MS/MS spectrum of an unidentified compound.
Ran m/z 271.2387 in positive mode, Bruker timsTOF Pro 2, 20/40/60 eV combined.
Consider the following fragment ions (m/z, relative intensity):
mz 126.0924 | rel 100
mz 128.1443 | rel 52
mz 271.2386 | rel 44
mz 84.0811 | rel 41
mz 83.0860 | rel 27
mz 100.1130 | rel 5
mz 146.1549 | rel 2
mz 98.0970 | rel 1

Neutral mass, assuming [M+H]+: 271.2387 - 1.0073 = 270.2314 Da.
Lone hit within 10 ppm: C15H30N2O2; error +2.6 ppm; RDBE 2.
Top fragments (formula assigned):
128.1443 C8H18N+, loss of C7H13NO2
126.0924 C7H12NO+, loss of C8H19NO
100.1130 C6H14N+, loss of C9H17NO2
84.0811 C5H10N+, loss of C10H21NO2
83.0860 C6H11+, loss of C9H20N2O2
Which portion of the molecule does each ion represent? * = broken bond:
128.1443 *CCC(CN*)CC(C)C
126.0924 *C(=O)N1CCCC1(C)C
100.1130 *N1CCCC1(C)C
Our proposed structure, CC(C)CC(CCO)CNC(=O)N1CCCC1(C)C, matches the formula C15H30N2O2.
